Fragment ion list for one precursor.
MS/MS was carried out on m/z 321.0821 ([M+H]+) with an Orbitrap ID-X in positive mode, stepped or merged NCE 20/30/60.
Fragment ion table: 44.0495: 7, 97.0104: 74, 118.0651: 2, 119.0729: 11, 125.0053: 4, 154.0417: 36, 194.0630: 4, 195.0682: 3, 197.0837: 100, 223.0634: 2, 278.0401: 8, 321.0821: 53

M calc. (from [M+H]+): 321.0821 - 1.0073 = 320.0748 Da
Formula: C16H17ClN2OS, -0.6 ppm, RDBE 9 (one of 35 candidates at 5 ppm).
Subformula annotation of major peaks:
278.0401 C14H13ClNOS+, loss of C2H5N
197.0837 C10H14ClN2+, loss of C6H4OS
154.0417 C8H9ClN+, loss of C8H9NOS
119.0729 C8H9N+, loss of C8H9ClNOS
97.0104 C5H5S+, loss of C11H13ClN2O
Fragment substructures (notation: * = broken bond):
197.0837 *N1CCN(c2cccc(Cl)c2)CC1
97.0104 *Cc1cccs1
The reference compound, O=C(Cc1cccs1)N1CCN(c2cccc(Cl)c2)CC1, has the formula C16H17ClN2OS.
